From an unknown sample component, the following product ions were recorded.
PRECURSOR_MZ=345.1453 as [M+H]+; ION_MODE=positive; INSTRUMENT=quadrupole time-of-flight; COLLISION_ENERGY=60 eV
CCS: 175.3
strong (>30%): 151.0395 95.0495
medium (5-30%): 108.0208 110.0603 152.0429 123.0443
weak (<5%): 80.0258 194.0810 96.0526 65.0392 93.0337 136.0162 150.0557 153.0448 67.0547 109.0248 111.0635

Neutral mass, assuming [M+H]+: 345.1453 - 1.0073 = 344.1380 Da.
Mass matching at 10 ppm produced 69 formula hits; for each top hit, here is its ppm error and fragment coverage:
C11H20N8O3S +0.3 ppm, 97%
C18H20N2O5 +2.3 ppm, 98%
C16H22F2N2O2S +3.0 ppm, 98%
C16H17FN6O2 -4.9 ppm, 98%
Equal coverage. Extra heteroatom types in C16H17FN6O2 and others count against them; C18H20N2O5 stands (+2.3 ppm, RDBE 10).
Fragments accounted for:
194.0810 C10H12NO3+, loss of C8H9NO2
151.0395 C8H7O3+, loss of C10H14N2O2
123.0443 C7H7O2+, loss of C11H14N2O3
110.0603 C6H8NO+, loss of C12H13NO4
108.0208 C6H4O2+, loss of C12H17N2O3
95.0495 C6H7O+, loss of C12H14N2O4
80.0258 C5H4O+, loss of C13H17N2O4
These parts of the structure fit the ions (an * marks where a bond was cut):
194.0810 *CCNC(=O)c1ccc(OC)cc1O
151.0395 *C(=O)c1ccc(OC)cc1O
123.0443 *c1ccc(OC)cc1O
110.0603 *Nc1cccc(O*)c1
The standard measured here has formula C18H20N2O5 and structure COc1ccc(C(=O)NCCOc2cccc(NC(C)=O)c2)c(O)c1.
